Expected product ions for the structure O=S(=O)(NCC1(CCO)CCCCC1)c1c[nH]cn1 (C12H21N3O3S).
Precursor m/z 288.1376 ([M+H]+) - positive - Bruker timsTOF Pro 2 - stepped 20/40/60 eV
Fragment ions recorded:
270.1277; 100
130.9915; 82
148.0181; 67
81.0699; 45
160.0183; 38
288.1379; 31
123.1173; 13
79.0541; 13
95.0857; 10
138.1282; 9
136.0399; 8
67.0543; 8
272.1230; 6
132.9867; 5
